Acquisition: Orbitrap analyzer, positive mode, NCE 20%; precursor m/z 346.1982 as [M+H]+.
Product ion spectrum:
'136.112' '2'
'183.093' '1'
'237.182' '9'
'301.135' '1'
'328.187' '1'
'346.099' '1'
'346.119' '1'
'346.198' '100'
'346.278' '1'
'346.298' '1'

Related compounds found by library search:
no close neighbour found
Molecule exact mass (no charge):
345.1913
Which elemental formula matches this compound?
C16H23N7O2
Major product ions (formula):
237.182 C11H21N6+
SMILES:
Cc1oncc1C(=O)NCc1nc(N(C)C)nc(N2CCCCC2)n1
